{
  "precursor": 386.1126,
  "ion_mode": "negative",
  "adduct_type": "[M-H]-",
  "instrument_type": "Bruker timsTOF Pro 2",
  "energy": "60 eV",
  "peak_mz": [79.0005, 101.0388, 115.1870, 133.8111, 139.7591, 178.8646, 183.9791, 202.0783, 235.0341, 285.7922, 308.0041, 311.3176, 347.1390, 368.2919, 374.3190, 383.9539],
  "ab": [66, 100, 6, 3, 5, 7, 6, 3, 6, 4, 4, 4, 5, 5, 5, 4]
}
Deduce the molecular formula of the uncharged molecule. C20H16F3N3O2. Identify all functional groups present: amide, benzene ring, trifluoromethyl. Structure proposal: c1ccc(OCC(F)(F)F)cc1CNC(=O)c1cnnc(-c2ccccc2)c1.
